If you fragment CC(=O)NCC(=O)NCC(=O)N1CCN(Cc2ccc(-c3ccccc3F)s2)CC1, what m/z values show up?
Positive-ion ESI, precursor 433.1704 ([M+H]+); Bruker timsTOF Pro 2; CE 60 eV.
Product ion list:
m/z 127.0547 / 0.02, 146.0528 / 0.02, 147.0608 / 0.06, 171.0269 / 0.03, 191.0334 / 1.00 <C11H8FS+>, 193.0303 / 0.06
Ion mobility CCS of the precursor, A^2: 197.6
